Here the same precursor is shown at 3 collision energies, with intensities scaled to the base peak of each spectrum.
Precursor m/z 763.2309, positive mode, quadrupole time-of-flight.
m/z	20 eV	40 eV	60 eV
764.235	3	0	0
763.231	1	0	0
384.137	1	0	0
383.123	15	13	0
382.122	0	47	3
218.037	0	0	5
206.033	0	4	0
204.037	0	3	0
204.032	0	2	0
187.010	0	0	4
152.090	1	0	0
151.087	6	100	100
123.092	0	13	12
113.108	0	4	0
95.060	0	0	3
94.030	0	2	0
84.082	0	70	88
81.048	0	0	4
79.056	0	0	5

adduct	[2M+H]+
formula	C17H21Cl2N5O
name	N-[1-(2,6-dichlorophenyl)propan-2-yl]-1-[(pyrrolidin-2-yl)methyl]-1H-1,2,3-triazole-4-carboxamide
smiles	CC(Cc1c(Cl)cccc1Cl)NC(=O)c1cn(CC2CCCN2)nn1
